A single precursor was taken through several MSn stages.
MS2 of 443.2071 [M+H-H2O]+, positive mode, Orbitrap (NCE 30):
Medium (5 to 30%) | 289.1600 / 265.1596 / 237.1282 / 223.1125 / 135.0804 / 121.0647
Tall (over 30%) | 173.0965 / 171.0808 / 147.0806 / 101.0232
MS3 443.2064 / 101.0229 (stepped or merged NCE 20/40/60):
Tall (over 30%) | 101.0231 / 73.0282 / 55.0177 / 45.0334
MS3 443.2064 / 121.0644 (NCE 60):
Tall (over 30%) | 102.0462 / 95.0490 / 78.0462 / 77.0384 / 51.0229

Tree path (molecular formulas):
C25H31O7+, minus C21H26O4 gives C4H5O3+
C25H31O7+, minus C17H22O6 gives C8H9O+
Molecular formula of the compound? C25H32O8
Class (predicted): Pregnane steroids
Canonical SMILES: CC12C=CC(=O)C=C1CCC1C2C(O)CC2(C)C1CCC2(O)C(=O)COC(=O)CCC(=O)O
What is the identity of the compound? Prednisolone hemisuccinate
